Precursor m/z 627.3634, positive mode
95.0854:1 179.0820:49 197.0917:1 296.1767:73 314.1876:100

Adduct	[2M+H]+
Formula	C18H23N3O2
Fragments	314.1876 C18H24N3O2+, 296.1767 C18H22N3O+, 179.0820 C9H11N2O2+
Smiles	CCc1cc(NC(=O)c2c(CC)c(CC)n[nH]c2=O)ccc1C
Instrument	Bruker timsTOF Pro 2
Collision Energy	20/40/60 eV combined
Ccs	246.0
